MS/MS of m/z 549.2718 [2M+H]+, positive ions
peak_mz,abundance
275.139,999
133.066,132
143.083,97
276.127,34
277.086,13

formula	C15H18N2O3
fragments	275.139 C15H19N2O3+; 143.083 C6H11N2O2+; 133.066 C9H9O+
smiles	CC(=O)N1CC(C(=O)NC2CCc3c(O)cccc32)C1
instrument	Bruker timsTOF Pro 2
collision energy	20 eV
ccs	234.8
